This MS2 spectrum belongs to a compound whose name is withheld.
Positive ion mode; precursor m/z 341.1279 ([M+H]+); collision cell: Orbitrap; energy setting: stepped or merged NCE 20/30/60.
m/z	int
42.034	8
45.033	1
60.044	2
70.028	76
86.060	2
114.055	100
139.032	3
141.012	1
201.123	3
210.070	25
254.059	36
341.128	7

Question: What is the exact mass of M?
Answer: 340.1205
Question: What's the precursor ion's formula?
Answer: C14H21N4O4S+
Question: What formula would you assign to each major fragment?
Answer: 254.059 C10H12N3O3S+, 210.070 C9H12N3OS+, 114.055 C5H8NO2+, 70.028 C3H4NO+, 42.034 C2H4N+
Question: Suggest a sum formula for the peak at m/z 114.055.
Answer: C5H8NO2+
Question: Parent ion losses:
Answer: C4H9NO (morpholine) to 254.059
Question: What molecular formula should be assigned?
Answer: C14H20N4O4S
Question: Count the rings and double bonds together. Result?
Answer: 7
Question: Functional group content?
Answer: urea; morpholine; thiazole
Question: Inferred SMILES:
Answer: N1(C(=O)N(C(=O)N2CCOCC2)c2ncc(C)s2)CCOCC1
